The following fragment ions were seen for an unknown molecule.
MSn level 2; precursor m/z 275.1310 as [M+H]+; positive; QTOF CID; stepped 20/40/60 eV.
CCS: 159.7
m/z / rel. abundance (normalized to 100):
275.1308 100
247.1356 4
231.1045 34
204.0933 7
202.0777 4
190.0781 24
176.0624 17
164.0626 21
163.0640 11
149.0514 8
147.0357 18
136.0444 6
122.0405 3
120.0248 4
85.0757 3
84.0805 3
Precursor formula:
C14H16FN4O+
The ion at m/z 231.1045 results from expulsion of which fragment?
C2H4O
What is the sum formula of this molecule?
C14H15FN4O
Number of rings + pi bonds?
9
Substructures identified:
lactam; aniline nitrogen; benzene ring; pyrimidine; aryl fluoride
Can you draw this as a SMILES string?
CC1C(=O)NCCCN1c1ncnc2ccc(F)cc12
